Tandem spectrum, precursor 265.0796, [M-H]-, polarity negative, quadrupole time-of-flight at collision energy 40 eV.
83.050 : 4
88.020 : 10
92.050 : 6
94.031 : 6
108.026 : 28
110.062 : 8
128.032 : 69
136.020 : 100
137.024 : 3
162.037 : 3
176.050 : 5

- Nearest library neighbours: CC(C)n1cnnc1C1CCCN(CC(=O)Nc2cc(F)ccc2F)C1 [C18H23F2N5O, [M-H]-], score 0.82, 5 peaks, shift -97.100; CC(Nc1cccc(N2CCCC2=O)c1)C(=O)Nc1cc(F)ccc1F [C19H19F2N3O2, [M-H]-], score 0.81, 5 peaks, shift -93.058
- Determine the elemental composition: C13H12F2N2O2
- What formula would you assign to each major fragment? 136.020 C7H3FNO-; 128.032 C6H4F2N-; 110.062 C6H8NO-; 108.026 C6H3FN-; 92.050 C6H6N-; 88.020 C6H2N-
- Substructures: amide; benzene ring; aryl fluoride
- SMILES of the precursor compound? Cc1noc(C)c1CC(=O)Nc1cc(F)ccc1F
